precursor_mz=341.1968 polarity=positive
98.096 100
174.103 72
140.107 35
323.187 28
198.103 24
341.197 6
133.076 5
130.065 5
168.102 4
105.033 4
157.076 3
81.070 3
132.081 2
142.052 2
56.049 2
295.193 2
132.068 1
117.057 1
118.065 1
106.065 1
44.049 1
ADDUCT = [M+H]+
CANDIDATE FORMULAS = C9H22F2N10O2 (0.0 ppm), C19H24N4O2 (-1.2 ppm), C18H28O6 (+2.7 ppm); 19 CHNOPSFCl formulas within 5 ppm
FORMULA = C19H24N4O2
FRAGMENTS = 323.187 C19H23N4O+; 198.103 C12H12N3+; 174.103 C10H12N3+; 140.107 C8H14NO+; 98.096 C6H12N+
SMILES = CC(=O)NC1(C(=O)Nc2cc(C)n(-c3ccccc3)n2)CCCCC1
NAME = 1-acetamido-N-(5-methyl-1-phenyl-1H-pyrazol-3-yl)cyclohexane-1-carboxamide
INSTRUMENT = Orbitrap ID-X
COLLISION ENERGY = NCE 20/30/60 merged
